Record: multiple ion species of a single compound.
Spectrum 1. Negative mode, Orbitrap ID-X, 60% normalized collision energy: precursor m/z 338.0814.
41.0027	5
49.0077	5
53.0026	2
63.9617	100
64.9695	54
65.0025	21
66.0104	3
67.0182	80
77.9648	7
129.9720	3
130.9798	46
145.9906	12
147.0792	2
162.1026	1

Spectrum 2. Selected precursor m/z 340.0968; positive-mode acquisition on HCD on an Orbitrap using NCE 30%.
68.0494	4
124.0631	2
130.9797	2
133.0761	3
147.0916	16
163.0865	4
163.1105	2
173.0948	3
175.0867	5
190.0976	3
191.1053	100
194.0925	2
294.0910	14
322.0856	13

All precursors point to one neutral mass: 339.0887 from 338.0814 as [M-H]-, 339.0895 from 340.0968 as [M+H]+.
{"formula": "C14H17N3O5S", "fragments": "from the [M+H]+ precursor, 322.0856 C14H16N3O4S+; 294.0910 C13H16N3O3S+; 191.1053 C10H13N3O+; 175.0867 C10H11N2O+; 147.0916 C9H11N2+", "smiles": "Cn1cc(C(=O)O)c(C2CCCN(S(=O)(=O)c3ccoc3)C2)n1"}
